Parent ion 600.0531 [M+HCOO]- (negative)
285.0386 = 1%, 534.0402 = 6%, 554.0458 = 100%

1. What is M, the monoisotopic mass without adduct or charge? 555.0551
2. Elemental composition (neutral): C22H17Cl2F6N3O3
3. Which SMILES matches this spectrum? Cc1cc(C2=NOC(c3cc(Cl)cc(Cl)c3)(C(F)(F)F)C2)ccc1C(=O)NCC(=O)NCC(F)(F)F
4. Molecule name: Fluralaner
5. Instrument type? Orbitrap ID-X
6. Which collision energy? NCE 15
